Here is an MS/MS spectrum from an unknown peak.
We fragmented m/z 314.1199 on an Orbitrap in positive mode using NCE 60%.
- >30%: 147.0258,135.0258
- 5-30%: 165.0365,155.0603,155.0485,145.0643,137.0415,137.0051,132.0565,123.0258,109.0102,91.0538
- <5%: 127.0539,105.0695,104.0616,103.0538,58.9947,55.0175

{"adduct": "[M+H-H2O]+", "formula": "C18H21NO3S", "smiles": "CCSc1ccccc1C(=O)NCC1(O)CCCc2occc21"}
